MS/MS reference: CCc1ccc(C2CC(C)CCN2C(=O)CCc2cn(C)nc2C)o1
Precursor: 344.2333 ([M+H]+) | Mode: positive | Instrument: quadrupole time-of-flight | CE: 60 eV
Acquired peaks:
[68.0496,0.07]
[79.0544,0.03]
[82.0654,0.03]
[91.0543,0.03]
[97.0763,0.04]
[98.0968,0.15]
[109.0766,1.00]
[123.0920,0.04]
[151.0871,0.04]
